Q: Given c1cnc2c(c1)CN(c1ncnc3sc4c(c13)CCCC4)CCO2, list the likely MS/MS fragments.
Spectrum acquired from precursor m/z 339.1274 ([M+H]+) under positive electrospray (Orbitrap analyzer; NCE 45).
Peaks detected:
|MZ|Int.|annotation|
|-----|-----|-----|
|232.0904|100|C12H14N3S+|
|108.0442|14|C6H6NO+|
|205.0795|6||
|204.0591|5|C10H10N3S+|
|230.0749|3|C12H12N3S+|
|80.0493|2|C5H6N+|
